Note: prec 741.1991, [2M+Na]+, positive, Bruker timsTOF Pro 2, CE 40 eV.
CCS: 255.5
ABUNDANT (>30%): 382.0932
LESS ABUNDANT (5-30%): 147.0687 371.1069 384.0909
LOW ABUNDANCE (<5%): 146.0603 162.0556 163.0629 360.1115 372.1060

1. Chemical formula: C18H18ClN3O3
2. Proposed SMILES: COCC(=O)N1CCCc2ccc(NC(=O)c3cc(Cl)ccn3)cc21
